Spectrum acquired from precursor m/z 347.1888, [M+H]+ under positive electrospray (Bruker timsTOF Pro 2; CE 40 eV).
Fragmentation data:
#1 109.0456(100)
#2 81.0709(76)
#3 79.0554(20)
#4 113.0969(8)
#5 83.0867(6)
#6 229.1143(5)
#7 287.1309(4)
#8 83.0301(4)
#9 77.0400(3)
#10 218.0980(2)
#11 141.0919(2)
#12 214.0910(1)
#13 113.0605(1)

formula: C18H23FN4O2
smiles: COCCC1(C(=O)Nc2nnn(Cc3ccccc3F)c2C)CCC1
name: N-{1-[(2-fluorophenyl)methyl]-5-methyl-1H-1,2,3-triazol-4-yl}-1-(2-methoxyethyl)cyclobutane-1-carboxamide
